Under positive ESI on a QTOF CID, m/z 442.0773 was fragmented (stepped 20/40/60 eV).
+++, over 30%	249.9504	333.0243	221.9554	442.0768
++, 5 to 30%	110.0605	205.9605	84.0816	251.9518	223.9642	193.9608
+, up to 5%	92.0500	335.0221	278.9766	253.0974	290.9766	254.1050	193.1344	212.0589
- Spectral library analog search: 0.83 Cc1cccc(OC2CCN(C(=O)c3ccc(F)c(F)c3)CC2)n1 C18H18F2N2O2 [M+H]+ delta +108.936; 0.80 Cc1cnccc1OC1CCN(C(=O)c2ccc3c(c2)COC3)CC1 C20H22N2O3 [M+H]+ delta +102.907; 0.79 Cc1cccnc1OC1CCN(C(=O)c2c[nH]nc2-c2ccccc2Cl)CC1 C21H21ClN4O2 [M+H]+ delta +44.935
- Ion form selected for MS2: [M+H]+
- Mass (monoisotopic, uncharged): 441.0688
- So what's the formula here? C21H20BrN3O3
- Fragment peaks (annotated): 333.0243 C15H14BrN2O2+, 249.9504 C10H5BrNO2+, 221.9554 C9H5BrNO+, 205.9605 C9H5BrN+, 110.0605 C6H8NO+
- List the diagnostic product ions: 84.0816 = tetrahydropyridinium (piperidine type)
- Top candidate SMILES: Cc1ccc(OC2CCN(C(=O)c3c(O)cnc4c(Br)cccc34)CC2)nc1
